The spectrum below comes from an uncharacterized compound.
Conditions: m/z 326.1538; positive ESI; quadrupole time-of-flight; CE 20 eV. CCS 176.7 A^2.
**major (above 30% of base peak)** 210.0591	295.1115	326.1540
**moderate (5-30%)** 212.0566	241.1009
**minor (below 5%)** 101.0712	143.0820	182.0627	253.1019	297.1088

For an [M+H]+ ion, the uncharged species has mass 326.1538 - 1.0073 = 325.1465 Da.
Elemental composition C15H23N3O3S (+1.6 ppm, RDBE 6), picked from 37 formulas within 10 ppm.
Fragment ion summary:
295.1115 C14H19N2O3S+, loss of methylamine (CH5N)
241.1009 C11H17N2O2S+, loss of C4H7NO
210.0591 C10H12NO2S+, loss of C5H12N2O
Fragments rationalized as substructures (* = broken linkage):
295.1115 *C(=O)CCN(C)C(=O)c1sc(C2CCCOC2)nc1C
241.1009 *N(C)C(=O)c1sc(C2CCCOC2)nc1C
210.0591 *C(=O)c1sc(C2CCCOC2)nc1C
Which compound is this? N-methyl-3-{N-methyl-1-[4-methyl-2-(oxan-3-yl)-1,3-thiazol-5-yl]formamido}propanamide, C15H23N3O3S, SMILES N(C)C(=O)CCN(C)C(=O)c1sc(C2CCCOC2)nc1C.
